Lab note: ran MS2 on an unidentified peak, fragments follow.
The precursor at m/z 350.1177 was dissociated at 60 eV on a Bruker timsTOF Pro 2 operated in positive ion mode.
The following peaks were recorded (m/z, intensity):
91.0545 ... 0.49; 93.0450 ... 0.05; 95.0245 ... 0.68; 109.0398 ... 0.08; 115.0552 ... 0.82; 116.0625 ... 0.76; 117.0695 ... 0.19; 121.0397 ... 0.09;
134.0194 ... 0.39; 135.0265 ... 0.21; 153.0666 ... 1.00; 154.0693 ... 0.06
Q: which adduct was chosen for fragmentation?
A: [M+H]+
Q: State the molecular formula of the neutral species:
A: C16H19N3O4S
Q: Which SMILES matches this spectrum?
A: c12ccccc1C(NC(=O)c1ccn(CCOC)n1)CCS2(=O)=O
